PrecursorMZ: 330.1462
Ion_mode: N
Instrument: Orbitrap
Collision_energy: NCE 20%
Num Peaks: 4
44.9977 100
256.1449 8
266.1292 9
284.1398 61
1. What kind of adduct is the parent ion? [M+HCOO]-
2. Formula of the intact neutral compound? C16H19N3O2
3. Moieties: amide; alcohol; benzene ring; pyrazole
4. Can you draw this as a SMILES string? C(C)c1nn(C)cc1C(=O)NC1c2ccccc2CC1O
